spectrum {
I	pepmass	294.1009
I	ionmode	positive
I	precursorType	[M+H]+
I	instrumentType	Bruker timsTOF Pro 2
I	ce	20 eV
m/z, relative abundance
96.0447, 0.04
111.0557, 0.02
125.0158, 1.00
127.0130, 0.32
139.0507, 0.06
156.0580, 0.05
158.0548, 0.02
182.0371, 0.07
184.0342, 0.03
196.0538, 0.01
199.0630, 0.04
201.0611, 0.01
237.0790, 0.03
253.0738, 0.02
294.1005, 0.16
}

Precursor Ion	C14H17ClN3O2+
Fragments	199.0630 C9H12ClN2O+, 182.0371 C9H9ClNO+, 156.0580 C8H11ClN+, 139.0507 C6H7N2O2+, 125.0158 C7H6Cl+, 96.0447 C5H6NO+
Formula	C14H16ClN3O2
Smiles	Cc1cc(CNC(=O)N(C)Cc2cccc(Cl)c2)on1
Name	1-[(3-chlorophenyl)methyl]-1-methyl-3-[(3-methyl-1,2-oxazol-5-yl)methyl]urea
